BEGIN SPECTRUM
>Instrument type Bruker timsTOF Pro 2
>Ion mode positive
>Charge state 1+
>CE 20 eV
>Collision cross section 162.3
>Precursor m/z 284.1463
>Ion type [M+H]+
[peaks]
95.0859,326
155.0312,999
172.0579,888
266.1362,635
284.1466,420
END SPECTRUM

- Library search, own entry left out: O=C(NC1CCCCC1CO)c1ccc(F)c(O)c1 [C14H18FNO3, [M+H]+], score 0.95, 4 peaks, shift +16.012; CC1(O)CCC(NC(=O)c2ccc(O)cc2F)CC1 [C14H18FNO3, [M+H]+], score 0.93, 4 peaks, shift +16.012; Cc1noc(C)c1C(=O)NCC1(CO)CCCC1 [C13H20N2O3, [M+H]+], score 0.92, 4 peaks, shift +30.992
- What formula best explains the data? C15H19F2NO2
- Top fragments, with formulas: 266.1362 C15H18F2NO+; 172.0579 C8H8F2NO+; 155.0312 C8H5F2O+; 95.0859 C7H11+
- Which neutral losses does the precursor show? H2O (water) to 266.1362
- Compound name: 2,4-difluoro-N-[2-(hydroxymethyl)-2-methylcyclopentyl]-5-methylbenzamide
- Predicted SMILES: Cc1cc(C(=O)NC2CCCC2(C)CO)c(F)cc1F
